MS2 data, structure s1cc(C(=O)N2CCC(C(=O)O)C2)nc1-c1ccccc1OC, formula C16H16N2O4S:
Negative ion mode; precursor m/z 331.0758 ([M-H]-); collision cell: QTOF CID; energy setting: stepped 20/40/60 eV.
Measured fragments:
# m/z	height [%]
331.074	100
190.033	39
287.084	15
154.034	9
118.032	5
CCS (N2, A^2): 192.4
